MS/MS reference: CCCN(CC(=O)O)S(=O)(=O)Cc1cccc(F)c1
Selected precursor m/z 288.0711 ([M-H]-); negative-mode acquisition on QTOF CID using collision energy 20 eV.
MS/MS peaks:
79.9574  11
80.9647  3
109.0459  35
116.0719  100
153.0351  22
172.0000  9
173.0077  45
206.0981  5
208.1141  13
244.0802  11
288.0726  73
Collision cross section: 161.7
